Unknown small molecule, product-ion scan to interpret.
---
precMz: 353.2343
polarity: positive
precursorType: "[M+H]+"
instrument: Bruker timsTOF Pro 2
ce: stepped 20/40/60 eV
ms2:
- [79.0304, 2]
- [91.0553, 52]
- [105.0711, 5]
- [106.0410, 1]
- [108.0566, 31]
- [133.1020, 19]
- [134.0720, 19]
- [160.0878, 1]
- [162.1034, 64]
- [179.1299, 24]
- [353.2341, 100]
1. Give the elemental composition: C21H28N4O
2. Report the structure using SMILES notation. CC(C)C(CC(=O)NC1CCN(c2ncccn2)CC1)c1ccccc1
